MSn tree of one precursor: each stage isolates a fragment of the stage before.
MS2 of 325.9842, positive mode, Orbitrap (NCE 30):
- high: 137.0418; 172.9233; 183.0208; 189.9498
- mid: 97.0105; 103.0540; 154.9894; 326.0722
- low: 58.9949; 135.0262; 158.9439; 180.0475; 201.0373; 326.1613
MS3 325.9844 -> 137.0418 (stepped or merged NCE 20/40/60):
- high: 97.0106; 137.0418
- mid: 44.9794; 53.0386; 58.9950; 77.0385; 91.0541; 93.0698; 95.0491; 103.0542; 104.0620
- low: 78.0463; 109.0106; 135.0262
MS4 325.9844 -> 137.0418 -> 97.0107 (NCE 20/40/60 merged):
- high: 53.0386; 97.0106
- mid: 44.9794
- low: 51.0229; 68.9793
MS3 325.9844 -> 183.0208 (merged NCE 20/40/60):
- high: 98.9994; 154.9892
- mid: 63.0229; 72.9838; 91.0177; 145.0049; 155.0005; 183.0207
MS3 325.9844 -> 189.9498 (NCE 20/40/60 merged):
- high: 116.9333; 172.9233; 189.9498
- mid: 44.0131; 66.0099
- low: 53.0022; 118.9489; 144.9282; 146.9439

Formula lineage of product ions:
C13H13BrNO2S+ -(C5H4BrNO2)-> C8H9S+ -(C3H4)-> C5H5S+
C13H13BrNO2S+ -(C8H8S)-> C5H5BrNO2+
1. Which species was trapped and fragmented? [M+H]+
2. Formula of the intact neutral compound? C13H12BrNO2S
3. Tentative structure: C1CC1(CNC(=O)c1ccc(Br)o1)c1ccsc1
